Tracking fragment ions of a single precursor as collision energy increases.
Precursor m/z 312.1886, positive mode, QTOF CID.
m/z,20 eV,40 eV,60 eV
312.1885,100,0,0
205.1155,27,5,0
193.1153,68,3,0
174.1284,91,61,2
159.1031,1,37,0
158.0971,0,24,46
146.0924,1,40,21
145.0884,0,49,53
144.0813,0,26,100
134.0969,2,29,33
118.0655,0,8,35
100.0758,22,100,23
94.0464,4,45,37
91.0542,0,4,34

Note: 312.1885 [C16H24F2N3O+] is the top peak at low CE, replaced by 144.0813 [C10H10N+] once the energy is high.
1. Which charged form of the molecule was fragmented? [M+H]+
2. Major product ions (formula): 205.1155 C9H15F2N2O+, 193.1153 C8H15F2N2O+, 159.1031 C11H13N+, 158.0971 C8H13FNO+, 145.0884 C10H11N+, 144.0813 C10H10N+, 134.0969 C9H12N+, 118.0655 C8H8N+
3. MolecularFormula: C16H23F2N3O
4. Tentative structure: O=C(C(N)CC(F)F)N1Cc2ccccc2N(C)CC1CC
